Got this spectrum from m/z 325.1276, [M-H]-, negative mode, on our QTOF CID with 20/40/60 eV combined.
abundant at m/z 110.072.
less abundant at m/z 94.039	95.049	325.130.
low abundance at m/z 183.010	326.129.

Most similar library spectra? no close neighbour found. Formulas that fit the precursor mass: C15H17F3N4O (-1.7 ppm), C10H23FN6OS2 (-3.1 ppm), C12H19ClN8O (-6.6 ppm), C17H24Cl2N2 (+9.9 ppm); 52 CHNOPSFCl formulas within 10 ppm. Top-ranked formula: C15H17F3N4O. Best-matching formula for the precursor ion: C15H16F3N4O-. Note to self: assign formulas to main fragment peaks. 110.072 C5H8N3-; 94.039 C4H4N3-. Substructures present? amide, benzene ring, trifluoromethyl. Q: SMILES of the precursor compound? CC(C)c1nncn1CCNC(=O)c1ccc(C(F)(F)F)cc1. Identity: N-{2-[3-(propan-2-yl)-4H-1,2,4-triazol-4-yl]ethyl}-4-(trifluoromethyl)benzamide.
